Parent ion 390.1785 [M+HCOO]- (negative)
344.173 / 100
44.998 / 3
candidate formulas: C17H23N5O3 (+0.6 ppm), C17H31NO2S2 (+2.0 ppm), C11H24N9O2P (+3.6 ppm), C15H28N3O4P (-4.2 ppm), C16H27NO7 (+4.5 ppm); 19 CHNOPSFCl formulas within 5 ppm
formula: C17H23N5O3
groups: amide, methoxy, pyridine, piperidine
smiles: CCc1nc(C2CCN(C(=O)c3ccc(OC)nc3OC)CC2)n[nH]1
name: 3-[4-(5-ETHYL-4H-1,2,4-TRIAZOL-3-YL)PIPERIDINE-1-CARBONYL]-2,6-DIMETHOXYPYRIDINE
instrument: Orbitrap ID-X
collision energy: 20% (normalized)
